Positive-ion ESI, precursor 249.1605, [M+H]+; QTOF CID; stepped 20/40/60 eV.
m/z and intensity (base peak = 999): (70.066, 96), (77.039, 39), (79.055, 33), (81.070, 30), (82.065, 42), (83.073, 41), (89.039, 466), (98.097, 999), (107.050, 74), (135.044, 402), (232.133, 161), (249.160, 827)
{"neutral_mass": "248.1525", "precursor_ion": "C14H21N2O2+", "fragments": "135.044 C8H7O2+, 98.097 C6H12N+, 89.039 C7H5+", "diagnostic_ions": "77.039 = phenyl", "formula": "C14H20N2O2", "rdbe": "6", "groups": "amide; alcohol; secondary amine; benzene ring; piperidine", "smiles": "CC1NCCCC1NC(=O)c1cccc(CO)c1"}
